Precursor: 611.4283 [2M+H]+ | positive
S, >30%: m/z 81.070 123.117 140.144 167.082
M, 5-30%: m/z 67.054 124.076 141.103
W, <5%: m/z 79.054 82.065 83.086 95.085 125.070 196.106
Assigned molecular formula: C17H27N3O2. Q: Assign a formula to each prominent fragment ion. 167.082 C8H11N2O2+, 140.144 C9H18N+, 81.070 C6H9+. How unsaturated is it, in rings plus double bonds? 6. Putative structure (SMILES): Cc1noc(C)c1CCNC(=O)NC1CC1C1CCCCC1. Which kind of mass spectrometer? Bruker timsTOF Pro 2. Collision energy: 60 eV. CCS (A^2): 254.9.
